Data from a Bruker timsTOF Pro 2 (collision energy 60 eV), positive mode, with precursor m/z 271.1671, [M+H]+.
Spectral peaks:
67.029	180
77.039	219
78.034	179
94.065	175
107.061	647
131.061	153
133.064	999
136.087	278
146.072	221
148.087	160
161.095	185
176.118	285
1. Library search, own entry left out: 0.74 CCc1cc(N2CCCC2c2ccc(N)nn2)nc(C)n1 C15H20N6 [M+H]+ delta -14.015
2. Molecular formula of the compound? C14H18N6
3. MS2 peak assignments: 176.118 C10H14N3+; 146.072 C8H8N3+; 136.087 C7H10N3+; 133.064 C7H7N3+; 107.061 C6H7N2+
4. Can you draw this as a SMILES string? Cc1cc(C)nc(N2CCCC2c2ccc(N)nn2)n1
